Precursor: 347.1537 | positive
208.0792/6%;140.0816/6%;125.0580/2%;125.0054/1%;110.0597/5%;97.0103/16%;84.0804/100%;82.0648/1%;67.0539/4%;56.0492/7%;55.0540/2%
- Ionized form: [M+H]+
- Neutral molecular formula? C17H22N4O2S
- Formula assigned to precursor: C17H23N4O2S+
- Proposed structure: CN(C)c1nccnc1OC1CCCN(C(=O)Cc2cccs2)C1
- MS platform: Orbitrap ID-X
- Collision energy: 60% (normalized)
